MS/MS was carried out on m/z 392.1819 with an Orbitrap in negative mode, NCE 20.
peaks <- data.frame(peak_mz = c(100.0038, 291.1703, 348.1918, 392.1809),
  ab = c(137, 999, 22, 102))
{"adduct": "[M-H]-", "neutral_mass": "393.1900", "candidate_formulas": "C18H22F3N7 (+0.8 ppm), C20H28FN3O2S (+1.4 ppm), C19H27N3O6 (-2.1 ppm), C17H27ClF3N5 (-3.9 ppm); 40 CHNOPSFCl formulas within 5 ppm", "formula": "C19H27N3O6", "precursor_ion": "C19H26N3O6-", "fragments": "291.1703 C16H23N2O3-; 100.0038 C3H2NO3-", "class": "Carboxylic acids and derivatives / Amino acids, peptides, and analogues", "smiles": "O=C(O)CNC(=O)C1C(=O)N(C2CCCCC2)C(=O)N(C2CCCCC2)C1=O", "name": "Daprodustat"}
